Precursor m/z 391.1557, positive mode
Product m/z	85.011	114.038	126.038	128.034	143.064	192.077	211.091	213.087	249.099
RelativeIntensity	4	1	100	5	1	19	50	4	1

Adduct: [M+H]+
Neutral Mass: 390.1474
Formula: C17H22N6O3S
Fragments: 211.091 C10H15N2OS+; 192.077 C9H10N3O2+; 126.038 C6H8NS+
Smiles: Cc1nc(CCNC(=O)CCCn2cnc3c2c(=O)n(C)c(=O)n3C)cs1
Name: 4-(1,3-dimethyl-2,6-dioxo-2,3,6,7-tetrahydro-1H-purin-7-yl)-N-[2-(2-methyl-1,3-thiazol-4-yl)ethyl]butanamide
Instrument: Bruker timsTOF Pro 2
Collision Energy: 40 eV
Ccs: 188.8
